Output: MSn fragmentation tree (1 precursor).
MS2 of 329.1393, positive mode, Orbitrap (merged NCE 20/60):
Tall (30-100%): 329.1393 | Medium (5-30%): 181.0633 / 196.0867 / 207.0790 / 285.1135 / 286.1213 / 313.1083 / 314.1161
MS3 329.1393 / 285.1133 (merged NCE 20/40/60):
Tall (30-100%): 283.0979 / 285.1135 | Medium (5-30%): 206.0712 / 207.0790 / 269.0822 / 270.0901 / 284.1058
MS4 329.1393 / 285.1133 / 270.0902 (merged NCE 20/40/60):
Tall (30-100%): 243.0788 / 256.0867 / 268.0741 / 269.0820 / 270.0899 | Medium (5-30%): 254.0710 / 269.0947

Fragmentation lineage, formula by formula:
C20H17N4O+, minus C2H4O gives C18H13N4+, minus CH3 gives C17H10N4+
ADDUCT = [M+H]+
FORMULA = C20H16N4O
SMILES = COc1cccc(Nc2cc(C)c(C#N)c3nc4ccccc4n23)c1
